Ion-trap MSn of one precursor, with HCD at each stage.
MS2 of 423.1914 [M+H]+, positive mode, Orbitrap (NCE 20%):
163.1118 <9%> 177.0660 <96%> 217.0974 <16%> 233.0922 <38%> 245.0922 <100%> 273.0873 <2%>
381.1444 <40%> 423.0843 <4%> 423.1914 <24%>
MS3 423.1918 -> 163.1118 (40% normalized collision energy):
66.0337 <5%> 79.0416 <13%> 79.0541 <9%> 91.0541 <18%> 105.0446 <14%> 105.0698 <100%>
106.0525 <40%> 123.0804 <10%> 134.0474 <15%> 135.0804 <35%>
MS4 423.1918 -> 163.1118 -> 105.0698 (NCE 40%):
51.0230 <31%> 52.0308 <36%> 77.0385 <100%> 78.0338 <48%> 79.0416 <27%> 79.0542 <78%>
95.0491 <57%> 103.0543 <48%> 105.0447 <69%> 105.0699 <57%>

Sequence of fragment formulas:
C24H27N2O5+ -(C13H12N2O4)-> C11H15O+ -(C3H6O)-> C8H9+
1. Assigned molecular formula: C24H26N2O5
2. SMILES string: COc1ccc(NC(=O)c2ccco2)cc1NC(=O)COc1cc(C)ccc1C(C)C
